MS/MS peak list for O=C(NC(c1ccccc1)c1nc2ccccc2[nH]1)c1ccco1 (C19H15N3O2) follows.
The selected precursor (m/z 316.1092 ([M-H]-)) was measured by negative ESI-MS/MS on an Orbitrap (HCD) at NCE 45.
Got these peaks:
  mz 316.109 intens 4 C19H14N3O2-
  mz 223.087 intens 4
  mz 220.087 intens 4 C14H10N3-
  mz 117.045 intens 21 C7H5N2-
  mz 110.024 intens 72 C5H4NO2-
  mz 41.998 intens 100 CNO-
